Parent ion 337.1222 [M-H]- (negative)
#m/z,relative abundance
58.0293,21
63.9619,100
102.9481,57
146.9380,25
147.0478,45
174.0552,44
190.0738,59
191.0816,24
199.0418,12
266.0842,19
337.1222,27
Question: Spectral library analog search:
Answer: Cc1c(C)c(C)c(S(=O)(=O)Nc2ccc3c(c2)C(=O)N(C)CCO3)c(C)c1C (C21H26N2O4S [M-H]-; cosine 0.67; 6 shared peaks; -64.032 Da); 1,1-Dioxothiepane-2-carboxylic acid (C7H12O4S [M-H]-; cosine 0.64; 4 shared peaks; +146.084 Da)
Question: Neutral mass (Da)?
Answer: 338.1300
Question: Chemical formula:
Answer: C16H22N2O4S
Question: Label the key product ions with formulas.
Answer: 191.0816 C10H11N2O2-, 190.0738 C10H10N2O2-, 174.0552 C10H8NO2-, 147.0478 C6H11O2S-, 63.9619 O2S-
Question: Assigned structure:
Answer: CN1CCOc2ccc(NS(=O)(=O)C3CCCCC3)cc2C1=O
Question: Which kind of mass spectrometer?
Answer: Orbitrap ID-X
Question: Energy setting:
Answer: NCE 45%
